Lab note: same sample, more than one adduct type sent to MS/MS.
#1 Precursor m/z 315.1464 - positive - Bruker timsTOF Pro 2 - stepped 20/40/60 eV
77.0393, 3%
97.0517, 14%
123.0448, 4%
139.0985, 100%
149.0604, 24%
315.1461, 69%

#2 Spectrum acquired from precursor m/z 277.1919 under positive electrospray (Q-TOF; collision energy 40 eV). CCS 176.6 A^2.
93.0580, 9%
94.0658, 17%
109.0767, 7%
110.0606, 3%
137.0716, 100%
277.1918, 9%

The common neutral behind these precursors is 276.1832 from 315.1464 as [M+K]+, 276.1846 from 277.1919 as [M+H]+.
1. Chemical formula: C16H24N2O2
2. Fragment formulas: from the [M+H]+ precursor, 137.0716 C7H9N2O+, 109.0767 C6H9N2+, 94.0658 C6H8N+, 93.0580 C6H7N+
3. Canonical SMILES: Cc1cc(C(=O)NC(CCO)C2CCCCC2)ccn1
4. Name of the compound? N-(1-cyclohexyl-3-hydroxypropyl)-2-methylpyridine-4-carboxamide
